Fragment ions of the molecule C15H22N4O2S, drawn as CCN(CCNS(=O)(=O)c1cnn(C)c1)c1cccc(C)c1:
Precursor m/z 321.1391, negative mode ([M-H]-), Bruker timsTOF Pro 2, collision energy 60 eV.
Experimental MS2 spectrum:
63.9625 7
64.9701 2
65.0158 3
77.9663 23
80.0375 2
81.0462 100
91.0556 2
106.0672 43
130.0675 2
132.0830 26
134.0973 2
145.0082 16
